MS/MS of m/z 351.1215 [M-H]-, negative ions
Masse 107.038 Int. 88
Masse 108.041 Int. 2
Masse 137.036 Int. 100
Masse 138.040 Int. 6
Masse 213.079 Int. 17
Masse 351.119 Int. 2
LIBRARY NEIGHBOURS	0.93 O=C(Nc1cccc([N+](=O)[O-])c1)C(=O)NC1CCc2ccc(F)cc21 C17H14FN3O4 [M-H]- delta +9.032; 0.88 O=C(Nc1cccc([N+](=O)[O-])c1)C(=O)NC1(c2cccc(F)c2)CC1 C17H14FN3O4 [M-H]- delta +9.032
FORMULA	C17H16N6O3
PRECURSOR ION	C17H15N6O3-
FRAGMENTS	213.079 C11H9N4O-; 137.036 C6H5N2O2-
SMILES	c1(C(=O)Nc2ccc(-n3nc(C)cc3C)nc2)cc([N+](=O)[O-])cnc1C
INSTRUMENT	Bruker timsTOF Pro 2
COLLISION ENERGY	40 eV
CCS	189.5
